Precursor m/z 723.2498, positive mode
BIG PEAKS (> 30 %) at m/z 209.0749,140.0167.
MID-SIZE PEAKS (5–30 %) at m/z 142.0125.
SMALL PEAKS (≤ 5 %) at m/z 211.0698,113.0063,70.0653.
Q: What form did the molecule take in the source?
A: [2M+H]+
Q: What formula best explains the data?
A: C16H19N5O3S
Q: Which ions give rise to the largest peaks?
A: 209.0749 C10H13N2OS+, 140.0167 C6H6NOS+
Q: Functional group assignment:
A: amide; tertiary amine; pyrrolidine; thiophene
Q: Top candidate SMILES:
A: NC(=O)c1csc(CN2CCCC2c2nc(C(=O)NC3CC3)no2)c1
Q: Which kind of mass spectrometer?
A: Bruker timsTOF Pro 2
Q: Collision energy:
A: 60 eV
Q: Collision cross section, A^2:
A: 258.1
